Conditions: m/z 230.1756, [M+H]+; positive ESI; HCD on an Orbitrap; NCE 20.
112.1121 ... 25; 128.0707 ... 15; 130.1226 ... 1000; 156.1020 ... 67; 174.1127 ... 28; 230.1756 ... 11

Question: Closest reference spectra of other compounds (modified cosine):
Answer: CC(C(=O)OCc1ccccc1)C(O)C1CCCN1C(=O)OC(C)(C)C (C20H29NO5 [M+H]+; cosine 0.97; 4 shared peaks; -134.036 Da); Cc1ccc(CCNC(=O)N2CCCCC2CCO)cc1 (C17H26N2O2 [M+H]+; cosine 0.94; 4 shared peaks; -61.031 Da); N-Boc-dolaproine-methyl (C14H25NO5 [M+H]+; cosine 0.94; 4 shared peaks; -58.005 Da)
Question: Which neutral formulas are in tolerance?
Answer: C12H23NO3 (+2.3 ppm)
Question: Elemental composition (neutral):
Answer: C12H23NO3
Question: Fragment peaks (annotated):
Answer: 156.1020 C8H14NO2+, 130.1226 C7H16NO+
Question: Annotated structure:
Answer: CCC(C)OC(=O)N1CCCCC1CCO
Question: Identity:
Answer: Icaridin
